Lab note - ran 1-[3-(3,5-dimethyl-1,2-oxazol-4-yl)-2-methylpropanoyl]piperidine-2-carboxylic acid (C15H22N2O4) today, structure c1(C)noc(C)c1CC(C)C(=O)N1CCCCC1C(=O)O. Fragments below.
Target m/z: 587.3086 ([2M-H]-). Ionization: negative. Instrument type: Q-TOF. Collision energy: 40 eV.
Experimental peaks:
m_z 128.0713; i 122; assignment C6H10NO2- | m_z 140.1078; i 36; assignment C8H14NO- | m_z 164.0713; i 93; assignment C9H10NO2- | m_z 208.1340; i 49; assignment C12H18NO2- | m_z 249.1608; i 42; assignment C14H21N2O2- | m_z 293.1508; i 1000; assignment C15H21N2O4-
